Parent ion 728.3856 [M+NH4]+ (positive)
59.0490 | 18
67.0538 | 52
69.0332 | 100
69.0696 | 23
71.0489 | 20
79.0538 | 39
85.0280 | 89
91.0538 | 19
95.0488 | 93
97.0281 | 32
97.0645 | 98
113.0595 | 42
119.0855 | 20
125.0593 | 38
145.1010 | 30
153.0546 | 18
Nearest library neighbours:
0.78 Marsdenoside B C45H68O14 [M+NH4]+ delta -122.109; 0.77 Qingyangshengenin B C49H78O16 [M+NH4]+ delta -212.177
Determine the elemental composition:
C36H54O14
Diagnostic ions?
69.0696 = prenyl cation
RDBE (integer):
10
Natural-product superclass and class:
Terpenoids / Steroids / Cardenolides
Annotation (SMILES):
COC1CC(OC2CCC3(C=O)C4CCC5(C)C(C6=CC(=O)OC6)CCC5(O)C4CCC3(O)C2)OC(C)C1OC1OC(CO)C(O)C(O)C1O
Name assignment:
Strophanthin K
What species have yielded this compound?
Strophanthus kombe, Adonis tianschanica and others
Instrument:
Orbitrap ID-X
Which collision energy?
60% (normalized)
